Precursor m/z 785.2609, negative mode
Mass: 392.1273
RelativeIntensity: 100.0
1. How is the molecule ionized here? [2M-H]-
2. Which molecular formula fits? C16H22F3N3O3S
3. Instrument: Bruker timsTOF Pro 2
4. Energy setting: 40 eV
5. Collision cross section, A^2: 258.4
